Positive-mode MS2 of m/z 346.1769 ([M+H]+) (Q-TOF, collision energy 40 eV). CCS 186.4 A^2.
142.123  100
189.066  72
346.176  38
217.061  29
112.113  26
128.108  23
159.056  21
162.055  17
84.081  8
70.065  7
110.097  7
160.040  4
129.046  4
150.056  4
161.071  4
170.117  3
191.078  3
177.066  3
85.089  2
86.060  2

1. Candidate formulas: C13H26F3N3O2S (-0.5 ppm), C18H23N3O4 (+2.2 ppm), C13H21F2N7O2 (-8.3 ppm); 47 CHNOPSFCl formulas within 10 ppm
2. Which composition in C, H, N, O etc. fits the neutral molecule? C18H23N3O4
3. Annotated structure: c1(OC)cccc2ncn(CC(=O)N3CC(C)OC(C)(C)C3)c(=O)c12
